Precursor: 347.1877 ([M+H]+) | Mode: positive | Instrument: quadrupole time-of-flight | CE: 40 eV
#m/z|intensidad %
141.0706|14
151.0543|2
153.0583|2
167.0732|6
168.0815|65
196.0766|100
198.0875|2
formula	C21H22N4O
name	2-methyl-6-phenyl-3-[3-(1H-pyrazol-1-yl)piperidine-1-carbonyl]pyridine
smiles	Cc1nc(-c2ccccc2)ccc1C(=O)N1CCCC(n2cccn2)C1
